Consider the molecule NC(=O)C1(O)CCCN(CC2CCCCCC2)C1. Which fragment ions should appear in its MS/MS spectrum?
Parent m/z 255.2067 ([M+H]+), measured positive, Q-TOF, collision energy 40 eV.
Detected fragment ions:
strong (>30%): 69.070 100.076 210.186
medium (5-30%): 84.081 110.060 114.092 145.097 255.208
